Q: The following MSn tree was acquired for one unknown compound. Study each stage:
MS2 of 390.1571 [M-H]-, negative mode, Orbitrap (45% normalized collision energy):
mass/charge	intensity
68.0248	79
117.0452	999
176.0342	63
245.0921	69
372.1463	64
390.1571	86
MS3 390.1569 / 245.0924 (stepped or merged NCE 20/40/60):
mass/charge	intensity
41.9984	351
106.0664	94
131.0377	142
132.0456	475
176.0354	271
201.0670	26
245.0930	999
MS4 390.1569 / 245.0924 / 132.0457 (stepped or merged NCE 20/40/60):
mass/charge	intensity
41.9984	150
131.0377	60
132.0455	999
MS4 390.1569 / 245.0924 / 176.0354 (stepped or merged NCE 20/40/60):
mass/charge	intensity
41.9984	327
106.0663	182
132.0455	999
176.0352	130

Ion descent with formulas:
C21H20N5O3-, minus C8H7N3 gives C13H13N2O3-, minus C5H7NO2 gives C8H6NO-
What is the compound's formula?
C21H21N5O3
Please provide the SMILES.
Cc1c(NC(=O)c2ccc(-n3cnnc3)cc2)cccc1C(=O)N1CCOCC1
